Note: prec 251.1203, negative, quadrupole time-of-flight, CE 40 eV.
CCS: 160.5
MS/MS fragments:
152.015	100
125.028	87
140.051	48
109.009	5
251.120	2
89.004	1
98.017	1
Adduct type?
[M-H]-
What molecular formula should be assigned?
C13H17FN2O2
Give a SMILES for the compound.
COc1cc(F)cc(NC(=O)C2CCCCN2)c1
